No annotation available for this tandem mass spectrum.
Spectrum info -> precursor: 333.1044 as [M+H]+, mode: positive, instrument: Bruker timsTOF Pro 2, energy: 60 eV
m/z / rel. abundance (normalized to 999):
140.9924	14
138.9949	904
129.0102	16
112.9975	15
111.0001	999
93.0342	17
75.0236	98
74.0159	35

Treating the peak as [M+H]+ leaves a neutral of 333.1044 - 1.0073 = 332.0971 Da.
Of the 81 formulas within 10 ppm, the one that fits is C14H21ClN2O3S (+3.0 ppm, RDBE 5).
Can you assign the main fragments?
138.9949 C7H4ClO+, loss of C7H18N2O2S
111.0001 C6H4Cl+, loss of C8H18N2O3S
75.0236 C6H3+, loss of C8H19ClN2O3S
74.0159 C6H2+, loss of C8H20ClN2O3S
Cleavage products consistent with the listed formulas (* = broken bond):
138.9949 *C(=O)c1ccccc1Cl
111.0001 *c1ccccc1Cl
75.0236 *c1ccccc1*
74.0159 *c1ccccc1*
We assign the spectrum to 2-chloro-N-{3-[N-(propan-2-yl)methanesulfonamido]propyl}benzamide, formula C14H21ClN2O3S, SMILES C(C)(C)N(CCCNC(=O)c1ccccc1Cl)S(C)(=O)=O.
